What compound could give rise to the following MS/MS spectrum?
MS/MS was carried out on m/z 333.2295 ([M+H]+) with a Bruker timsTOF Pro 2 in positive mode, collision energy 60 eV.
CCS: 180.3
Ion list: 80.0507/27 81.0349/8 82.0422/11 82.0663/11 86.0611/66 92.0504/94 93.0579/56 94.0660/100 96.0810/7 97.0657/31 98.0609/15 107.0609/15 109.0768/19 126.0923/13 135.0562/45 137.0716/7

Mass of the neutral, [M+H]+ basis: 333.2295 - 1.0073 = 332.2222 Da
10 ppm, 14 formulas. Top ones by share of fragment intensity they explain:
C15H29FN4O3 -0.4 ppm, 69%
C16H33N2O3P -2.0 ppm, 69%
C18H28N4O2 +3.0 ppm, 98%
C15H32N4O2S -7.1 ppm, 68%
C11H25FN10O +7.6 ppm, 90%
Selected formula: C18H28N4O2 (error +3.0 ppm, RDBE 7).
Working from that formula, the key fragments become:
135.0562 C7H7N2O+, loss of C11H22N2O
109.0768 C6H9N2+, loss of C12H20N2O2
98.0609 C5H8NO+, loss of C13H21N3O
97.0657 C6H9O+, loss of C12H20N4O
94.0660 C6H8N+, loss of C12H21N3O2
93.0579 C6H7N+, loss of C12H22N3O2
92.0504 C6H6N+, loss of C12H23N3O2
86.0611 C4H8NO+, loss of C14H21N3O
80.0507 C5H6N+, loss of C13H23N3O2
Candidate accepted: O=C(CN1CC(OC)CC1CN1CCCC1)NCc1cccnc1, C18H28N4O2.
